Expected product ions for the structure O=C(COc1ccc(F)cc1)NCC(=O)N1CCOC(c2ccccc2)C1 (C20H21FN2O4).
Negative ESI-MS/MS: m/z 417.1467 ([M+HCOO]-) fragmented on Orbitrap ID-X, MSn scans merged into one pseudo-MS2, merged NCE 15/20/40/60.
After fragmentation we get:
41.998 [42] (CNO-) / 44.998 [254] / 95.030 [35] (C6H4F-) / 107.050 [45] (C7H7O-) / 110.041 [29]
111.025 [999] (C6H4FO-) / 114.020 [74] (C4H4NO3-) / 119.050 [144] (C8H7O-) / 124.057 [88] (C7H7FN-) / 132.082 [26] (C9H10N-)
134.041 [25] (C8H5FN-) / 150.036 [23] (C8H5FNO-) / 152.052 [33] (C8H7FNO-) / 168.046 [138] (C8H7FNO2-) / 206.081 [41]
226.052 [27] / 313.135 [45] / 353.131 [31] (C20H18FN2O3-) / 371.141 [554] (C20H20FN2O4-)
